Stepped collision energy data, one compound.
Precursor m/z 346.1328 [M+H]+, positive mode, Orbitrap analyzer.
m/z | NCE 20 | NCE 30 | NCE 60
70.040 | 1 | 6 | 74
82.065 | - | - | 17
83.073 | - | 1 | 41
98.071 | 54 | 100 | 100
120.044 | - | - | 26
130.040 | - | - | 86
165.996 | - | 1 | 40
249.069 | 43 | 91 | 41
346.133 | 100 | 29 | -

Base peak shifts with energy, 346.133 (C16H20N5O2S+) first, then 98.071 (C4H8N3+) at the top of the ramp.
Fragmentation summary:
249.069 C12H13N2O2S+, 165.996 C7H4NO2S+, 130.040 C7H4N3+, 98.071 C4H8N3+, 83.073 C5H9N+, 82.065 C5H8N+, 70.040 C2H4N3+
Proposed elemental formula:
C16H19N5O2S
Compound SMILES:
CCn1cnnc1C1CCCCN1S(=O)(=O)c1cccc(C#N)c1
